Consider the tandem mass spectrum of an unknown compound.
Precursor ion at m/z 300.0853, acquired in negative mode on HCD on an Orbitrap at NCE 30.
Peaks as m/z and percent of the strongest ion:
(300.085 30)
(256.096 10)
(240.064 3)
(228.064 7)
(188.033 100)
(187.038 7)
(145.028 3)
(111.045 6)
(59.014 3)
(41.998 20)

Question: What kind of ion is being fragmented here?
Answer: [M-H]-
Question: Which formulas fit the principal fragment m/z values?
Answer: 256.096 C13H13F3NO-; 240.064 C12H9F3NO-; 228.064 C11H9F3NO-; 188.033 C8H5F3NO-; 145.028 C7H4F3-; 111.045 C6H7O2-; 59.014 C2H3O2-; 41.998 CNO-
Question: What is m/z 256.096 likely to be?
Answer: C13H13F3NO-
Question: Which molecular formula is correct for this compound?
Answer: C14H14F3NO3
Question: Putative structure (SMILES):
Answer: C1CCC1(CC(=O)O)NC(=O)c1cccc(C(F)(F)F)c1
